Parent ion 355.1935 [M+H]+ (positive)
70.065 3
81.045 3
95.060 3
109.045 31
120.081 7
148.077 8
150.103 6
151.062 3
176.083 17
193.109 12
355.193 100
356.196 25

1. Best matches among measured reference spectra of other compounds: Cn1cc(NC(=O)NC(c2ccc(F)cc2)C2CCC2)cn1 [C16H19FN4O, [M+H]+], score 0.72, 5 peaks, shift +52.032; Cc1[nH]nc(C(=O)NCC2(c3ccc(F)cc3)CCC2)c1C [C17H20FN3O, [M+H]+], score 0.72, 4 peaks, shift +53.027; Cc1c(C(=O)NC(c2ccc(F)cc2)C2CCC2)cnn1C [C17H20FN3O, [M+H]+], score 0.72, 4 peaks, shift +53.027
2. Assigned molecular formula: C20H23FN4O
3. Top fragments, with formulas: 193.109 C9H13N4O+; 176.083 C9H10N3O+; 151.062 C6H7N4O+; 150.103 C8H12N3+; 109.045 C7H6F+; 81.045 C4H5N2+
4. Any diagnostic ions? 109.045 = fluorobenzyl; 70.065 = pyrrolinium (proline/pyrrolidine immonium)
5. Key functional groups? amide; benzene ring; pyrrolidine; aryl fluoride
6. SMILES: c1(F)ccc(C2CCC(NC(=O)c3ccc(N4CCCC4)nn3)C2)cc1
7. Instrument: Bruker timsTOF Pro 2
8. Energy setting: 20/40/60 eV combined
9. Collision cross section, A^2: 184.1
